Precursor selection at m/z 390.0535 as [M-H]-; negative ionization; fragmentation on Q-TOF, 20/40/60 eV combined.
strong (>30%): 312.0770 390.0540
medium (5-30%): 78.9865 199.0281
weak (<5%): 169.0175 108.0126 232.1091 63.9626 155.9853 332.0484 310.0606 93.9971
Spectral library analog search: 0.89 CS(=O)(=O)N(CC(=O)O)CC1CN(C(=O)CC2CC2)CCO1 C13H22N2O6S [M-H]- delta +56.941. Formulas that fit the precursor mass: C11H12F3N9S2 (-0.4 ppm), C20H16ClF2NOS (-0.4 ppm), C14H18ClN3O6S (+0.7 ppm), C15H11ClFN7O3 (+3.0 ppm), C12H21Cl2FN3O4P (-5.9 ppm); 193 CHNOPSFCl formulas within 10 ppm. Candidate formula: C14H18ClN3O6S. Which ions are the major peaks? 312.0770 C13H15ClN3O4-, 199.0281 C8H8ClN2O2-, 78.9865 CH3O2S-. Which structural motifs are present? carboxylic acid; amide; sulfonamide; pyridine; morpholine; aryl chloride. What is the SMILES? CS(=O)(=O)N(CC(=O)O)CC1CN(C(=O)c2ccc(Cl)cn2)CCO1. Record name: 2-(N-{[4-(5-chloropyridine-2-carbonyl)morpholin-2-yl]methyl}methanesulfonamido)acetic acid.
